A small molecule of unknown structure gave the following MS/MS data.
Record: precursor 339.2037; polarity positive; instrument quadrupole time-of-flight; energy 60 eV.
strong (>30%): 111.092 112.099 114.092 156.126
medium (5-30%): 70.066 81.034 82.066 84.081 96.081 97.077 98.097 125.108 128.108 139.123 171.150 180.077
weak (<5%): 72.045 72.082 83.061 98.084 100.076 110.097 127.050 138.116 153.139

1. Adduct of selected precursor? [M+H]+
2. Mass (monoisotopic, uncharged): 338.1954
3. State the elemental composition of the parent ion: C16H27N4O4+
4. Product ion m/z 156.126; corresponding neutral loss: C8H11N2O3
5. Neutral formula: C16H26N4O4
6. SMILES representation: CC(O)CN1CCN(CC(=O)NC(=O)NCc2ccco2)C(C)C1
